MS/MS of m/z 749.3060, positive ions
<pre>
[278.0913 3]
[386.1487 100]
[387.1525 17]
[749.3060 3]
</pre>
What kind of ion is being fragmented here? [2M+Na]+. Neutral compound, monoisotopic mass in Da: 363.1583. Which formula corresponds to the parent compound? C21H21N3O3. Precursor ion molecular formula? C42H42N6NaO6+. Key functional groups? amide; benzene ring; piperidine. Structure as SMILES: Cc1ccc(OC2CCN(C(=O)c3n[nH]c4ccccc4c3=O)CC2)cc1. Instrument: Bruker timsTOF Pro 2. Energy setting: stepped 20/40/60 eV. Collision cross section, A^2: 286.6.
